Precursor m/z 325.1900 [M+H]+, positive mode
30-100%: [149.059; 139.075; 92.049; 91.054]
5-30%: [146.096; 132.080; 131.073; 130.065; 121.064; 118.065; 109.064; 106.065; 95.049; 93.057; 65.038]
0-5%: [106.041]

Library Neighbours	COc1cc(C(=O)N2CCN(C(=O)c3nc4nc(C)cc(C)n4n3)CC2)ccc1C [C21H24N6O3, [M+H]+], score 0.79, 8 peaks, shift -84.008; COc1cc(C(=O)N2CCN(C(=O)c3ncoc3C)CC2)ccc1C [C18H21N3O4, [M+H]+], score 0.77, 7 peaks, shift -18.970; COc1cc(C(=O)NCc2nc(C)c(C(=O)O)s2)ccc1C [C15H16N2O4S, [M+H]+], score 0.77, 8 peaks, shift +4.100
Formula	C20H24N2O2
Precursor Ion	C20H25N2O2+
Smiles	C1CN(C(=O)c2ccc(C)c(OC)c2)CCC1Cc1cccnc1
Instrument	Orbitrap ID-X
Collision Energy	NCE 60%
